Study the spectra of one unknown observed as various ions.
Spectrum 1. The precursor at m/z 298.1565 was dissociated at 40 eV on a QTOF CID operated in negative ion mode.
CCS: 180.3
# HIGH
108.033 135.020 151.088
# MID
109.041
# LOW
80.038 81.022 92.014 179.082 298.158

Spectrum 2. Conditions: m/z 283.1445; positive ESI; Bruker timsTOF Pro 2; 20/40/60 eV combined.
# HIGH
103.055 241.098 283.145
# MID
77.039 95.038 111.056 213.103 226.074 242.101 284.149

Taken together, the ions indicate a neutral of 299.1638 from 298.1565 as [M-H]-; 299.1638 from 283.1445 as [M+H-NH3]+.
- Empirical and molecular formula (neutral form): C17H21N3O2
- Key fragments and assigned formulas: from the [M+H-NH3]+ precursor, 241.098 C14H13N2O2+, 226.074 C13H10N2O2+, 213.103 C13H13N2O+, 111.056 C5H7N2O+, 103.055 C8H7+
- Proposed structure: CCCOc1cncc(NC(=O)C(C)(N)c2ccccc2)c1
